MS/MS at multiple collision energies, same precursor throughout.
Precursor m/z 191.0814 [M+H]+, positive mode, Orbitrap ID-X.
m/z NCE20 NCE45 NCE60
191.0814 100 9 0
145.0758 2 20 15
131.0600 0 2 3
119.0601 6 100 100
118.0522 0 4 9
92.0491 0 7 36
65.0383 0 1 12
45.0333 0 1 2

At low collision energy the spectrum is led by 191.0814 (C10H11N2O2+); at high energy, 119.0601 (C7H7N2+) takes over.
1. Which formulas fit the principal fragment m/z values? 145.0758 C9H9N2+; 119.0601 C7H7N2+
2. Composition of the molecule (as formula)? C10H10N2O2
3. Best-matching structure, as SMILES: CC(C(=O)O)n1cnc2ccccc21
